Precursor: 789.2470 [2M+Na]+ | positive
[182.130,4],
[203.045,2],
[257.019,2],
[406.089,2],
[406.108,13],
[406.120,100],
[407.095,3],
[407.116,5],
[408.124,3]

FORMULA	C20H21N3O3S
GROUPS	phenol, thioether, benzene ring
SMILES	CCc1cc2c(CSc3nnc(C4CC4)n3C3CC3)cc(=O)oc2cc1O
INSTRUMENT	Bruker timsTOF Pro 2
COLLISION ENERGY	stepped 20/40/60 eV
